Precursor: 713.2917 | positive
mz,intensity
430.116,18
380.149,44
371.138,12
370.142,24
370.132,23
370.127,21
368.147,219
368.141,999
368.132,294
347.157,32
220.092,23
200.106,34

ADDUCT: [2M+Na]+
NEUTRAL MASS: 345.1511
FORMULA: C18H23N3O2S
INSTRUMENT: Bruker timsTOF Pro 2
COLLISION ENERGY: 40 eV
CCS: 257.9
